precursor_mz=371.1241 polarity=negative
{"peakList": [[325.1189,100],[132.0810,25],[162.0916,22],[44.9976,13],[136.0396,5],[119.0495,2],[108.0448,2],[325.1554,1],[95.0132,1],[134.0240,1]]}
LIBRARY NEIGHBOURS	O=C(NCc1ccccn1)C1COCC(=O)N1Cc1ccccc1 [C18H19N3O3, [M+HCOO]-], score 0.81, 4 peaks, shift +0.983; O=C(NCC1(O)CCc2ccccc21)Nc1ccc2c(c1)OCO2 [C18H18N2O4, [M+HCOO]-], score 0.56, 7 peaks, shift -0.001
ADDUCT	[M+HCOO]-
FORMULA	C18H18N2O4
FRAGMENTS	325.1189 C18H17N2O4-, 162.0916 C10H12NO-, 132.0810 C9H10N-
SMILES	O=C(Nc1ccc2c(c1)OCO2)N1CCOC(c2ccccc2)C1
INSTRUMENT	Orbitrap ID-X
COLLISION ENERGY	merged NCE 15/20/60
